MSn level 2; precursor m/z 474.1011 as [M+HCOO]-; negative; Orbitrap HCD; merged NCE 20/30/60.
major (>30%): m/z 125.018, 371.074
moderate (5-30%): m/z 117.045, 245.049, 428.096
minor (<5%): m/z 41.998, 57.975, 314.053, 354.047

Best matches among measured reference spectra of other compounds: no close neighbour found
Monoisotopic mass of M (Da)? 429.1042
Provide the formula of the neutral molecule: C18H19N7O2S2
Which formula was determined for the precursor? C19H20N7O4S2-
Top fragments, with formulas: 428.096 C18H18N7O2S2-, 371.074 C16H15N6OS2-, 125.018 C5H5N2S-
In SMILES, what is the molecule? CNC(=O)NC(=O)CSc1nnc(CSc2ccc(C)nn2)n1-c1ccccc1
